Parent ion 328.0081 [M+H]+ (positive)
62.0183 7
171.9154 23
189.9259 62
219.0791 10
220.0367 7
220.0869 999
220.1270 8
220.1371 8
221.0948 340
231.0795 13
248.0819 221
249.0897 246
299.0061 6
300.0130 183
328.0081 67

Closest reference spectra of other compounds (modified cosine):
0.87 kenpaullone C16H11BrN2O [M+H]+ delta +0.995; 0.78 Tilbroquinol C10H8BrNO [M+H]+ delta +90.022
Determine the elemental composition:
C15H10BrN3O
Which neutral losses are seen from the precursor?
Br (a bromine radical) to 249.0897
Class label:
Indoles
Deduced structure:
O=C1Cc2c([nH]c3ccc(Br)cc23)-c2ncccc2N1
Name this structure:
1-Azakenpaullone
Which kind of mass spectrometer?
Orbitrap ID-X
Collision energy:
NCE 45%
